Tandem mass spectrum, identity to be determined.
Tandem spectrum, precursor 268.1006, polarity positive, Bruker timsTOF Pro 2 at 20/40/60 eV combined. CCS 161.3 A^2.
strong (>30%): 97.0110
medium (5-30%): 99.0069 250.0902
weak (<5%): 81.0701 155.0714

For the [M+H]+ case the neutral comes to 268.1006 - 1.0073 = 267.0933 Da.
Elemental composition C13H17NO3S (+1.5 ppm, RDBE 6), picked from 17 formulas within 10 ppm.
Formulas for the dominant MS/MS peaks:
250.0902 C13H16NO2S+, loss of water (H2O)
97.0110 C5H5S+, loss of C8H13NO3
81.0701 C6H9+, loss of C7H9NO3S
Possible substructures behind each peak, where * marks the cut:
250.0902 *C(=O)C1CCCC(C(=O)NCc2ccsc2)C1
97.0110 *Cc1ccsc1
81.0701 *C1CCCC(*)C1
The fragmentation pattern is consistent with O=C(O)C1CCCC(C(=O)NCc2ccsc2)C1, formula C13H17NO3S.
